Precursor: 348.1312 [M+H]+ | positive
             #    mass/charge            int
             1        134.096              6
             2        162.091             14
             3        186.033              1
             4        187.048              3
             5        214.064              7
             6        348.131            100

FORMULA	C18H16F3N3O
FRAGMENTS	162.091 C10H12NO+, 134.096 C9H12N+
SMILES	Cc1cc(C)cc(NC(=O)Cn2c(C(F)(F)F)nc3ccccc32)c1
INSTRUMENT	Orbitrap ID-X
COLLISION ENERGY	NCE 20%
